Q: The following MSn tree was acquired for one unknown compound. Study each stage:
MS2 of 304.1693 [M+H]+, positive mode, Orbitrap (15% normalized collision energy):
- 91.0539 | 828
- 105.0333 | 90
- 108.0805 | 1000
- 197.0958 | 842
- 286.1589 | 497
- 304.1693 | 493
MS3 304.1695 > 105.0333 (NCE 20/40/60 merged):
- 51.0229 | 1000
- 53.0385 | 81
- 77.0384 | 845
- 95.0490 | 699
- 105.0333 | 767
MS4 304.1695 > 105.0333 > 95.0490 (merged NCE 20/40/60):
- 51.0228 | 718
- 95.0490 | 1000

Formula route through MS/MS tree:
C21H22NO+ -(C14H17N)-> C7H5O+
FORMULA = C21H21NO
SMILES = OC(c1ccccc1)C(NCc1ccccc1)c1ccccc1
